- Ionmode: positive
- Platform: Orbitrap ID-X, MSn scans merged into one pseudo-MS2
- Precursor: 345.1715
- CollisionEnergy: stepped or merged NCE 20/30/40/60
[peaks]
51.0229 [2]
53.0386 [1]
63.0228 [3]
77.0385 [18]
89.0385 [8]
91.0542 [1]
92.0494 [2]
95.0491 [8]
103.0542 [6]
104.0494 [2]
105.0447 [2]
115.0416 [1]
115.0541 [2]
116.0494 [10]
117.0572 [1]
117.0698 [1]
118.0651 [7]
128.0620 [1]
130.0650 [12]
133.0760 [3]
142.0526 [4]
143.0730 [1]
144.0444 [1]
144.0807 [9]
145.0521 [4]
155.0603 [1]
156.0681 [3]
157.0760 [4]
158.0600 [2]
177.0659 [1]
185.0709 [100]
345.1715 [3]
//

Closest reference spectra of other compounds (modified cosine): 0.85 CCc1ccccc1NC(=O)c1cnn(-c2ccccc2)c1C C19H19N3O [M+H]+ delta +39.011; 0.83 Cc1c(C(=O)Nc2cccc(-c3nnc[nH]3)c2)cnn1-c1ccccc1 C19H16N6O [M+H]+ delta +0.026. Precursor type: [M+H]+. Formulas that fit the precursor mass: C11H29N4O4PS (-1.4 ppm), C21H20N4O (+1.5 ppm), C21H28S2 (+2.8 ppm), C12H26ClFN4O4 (+4.5 ppm); 28 CHNOPSFCl formulas within 5 ppm. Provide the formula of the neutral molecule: C21H20N4O. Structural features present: amide; benzene ring; indole; pyrazole. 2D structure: Cc1cnn(-c2ccccc2)c1C(=O)NCCc1c[nH]c2ccccc12.
